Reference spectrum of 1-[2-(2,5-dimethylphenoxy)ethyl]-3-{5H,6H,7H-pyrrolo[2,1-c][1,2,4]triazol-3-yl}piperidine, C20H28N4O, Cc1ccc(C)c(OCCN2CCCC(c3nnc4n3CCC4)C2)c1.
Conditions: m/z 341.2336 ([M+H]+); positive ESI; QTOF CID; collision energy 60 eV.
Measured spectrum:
m/z I ion
82.066 0.10 C5H8N+
105.071 0.28 C8H9+
110.072 0.50 C5H8N3+
110.097 0.21 C7H12N+
121.065 0.09 C8H9O+
121.102 0.09 C9H13+
122.072 0.11 C6H8N3+
123.082 0.25 C8H11O+
134.073 0.09 C7H8N3+
136.088 1.00 C7H10N3+
148.088 0.15 C8H10N3+
149.096 0.15 C10H13O+
150.103 0.13 C8H12N3+
162.103 0.19 C9H12N3+
164.120 0.47 C9H14N3+
176.119 0.19 C10H14N3+
Collision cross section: 186.9
